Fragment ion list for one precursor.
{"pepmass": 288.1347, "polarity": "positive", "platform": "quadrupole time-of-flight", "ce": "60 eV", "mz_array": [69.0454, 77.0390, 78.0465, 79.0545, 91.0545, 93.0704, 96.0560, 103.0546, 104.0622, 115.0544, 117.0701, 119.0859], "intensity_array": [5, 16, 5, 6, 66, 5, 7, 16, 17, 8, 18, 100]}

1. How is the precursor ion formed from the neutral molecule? [M+H]+
2. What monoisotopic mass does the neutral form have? 287.1270
3. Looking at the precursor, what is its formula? C15H18N3O3+
4. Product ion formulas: 119.0859 C9H11+, 117.0701 C9H9+, 104.0622 C8H8+, 103.0546 C8H7+, 91.0545 C7H7+
5. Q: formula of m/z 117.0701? C9H9+
6. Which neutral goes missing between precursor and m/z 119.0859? C6H7N3O3
7. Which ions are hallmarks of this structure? 91.0545 = benzyl/tropylium, 77.0390 = phenyl
8. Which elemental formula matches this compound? C15H17N3O3
9. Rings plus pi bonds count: 9
10. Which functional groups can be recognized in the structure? carboxylic acid, amide, benzene ring, pyrazole
11. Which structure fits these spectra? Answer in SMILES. Cc1cc(C)cc(CC(=O)Nc2cnn(CC(=O)O)c2)c1
